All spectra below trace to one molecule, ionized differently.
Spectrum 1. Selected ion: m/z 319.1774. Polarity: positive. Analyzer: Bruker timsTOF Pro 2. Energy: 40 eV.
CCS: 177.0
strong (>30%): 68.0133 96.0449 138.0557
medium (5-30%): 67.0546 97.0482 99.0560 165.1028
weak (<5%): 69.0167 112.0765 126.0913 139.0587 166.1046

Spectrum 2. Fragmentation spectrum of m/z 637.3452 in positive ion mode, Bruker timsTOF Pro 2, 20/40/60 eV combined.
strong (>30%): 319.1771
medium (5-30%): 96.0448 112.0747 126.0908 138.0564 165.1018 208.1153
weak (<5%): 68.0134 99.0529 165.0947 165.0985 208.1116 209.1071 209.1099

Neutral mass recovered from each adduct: 318.1701 from 319.1774 as [M+H]+; 318.1690 from 637.3452 as [2M+H]+.
formula	C16H22N4O3
fragments	from the [2M+H]+ precursor, 319.1771 C16H23N4O3+; 165.1018 C9H13N2O+; 138.0564 C7H8NO2+; 126.0908 C7H12NO+; 96.0448 C5H6NO+
smiles	c1(CC2CCC(NC(=O)c3c(CC)noc3C)C2)nnc(C)o1
